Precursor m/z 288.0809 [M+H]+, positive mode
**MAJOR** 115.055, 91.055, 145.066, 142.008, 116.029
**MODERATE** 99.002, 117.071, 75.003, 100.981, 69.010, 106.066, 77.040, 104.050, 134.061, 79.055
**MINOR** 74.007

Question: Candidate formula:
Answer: C14H13N3O2S
Question: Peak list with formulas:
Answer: 145.066 C10H9O+, 142.008 C4H4N3OS+, 116.029 C3H6N3S+, 115.055 C9H7+, 91.055 C7H7+
Question: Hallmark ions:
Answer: 77.040 = phenyl
Question: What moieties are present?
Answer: amide; benzene ring; furan
Question: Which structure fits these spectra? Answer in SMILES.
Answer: Cc1ccc2occ(CC(=O)Nc3nnc(C)s3)c2c1
Question: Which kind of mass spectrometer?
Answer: Bruker timsTOF Pro 2
Question: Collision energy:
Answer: 60 eV
Question: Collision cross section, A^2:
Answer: 167.7
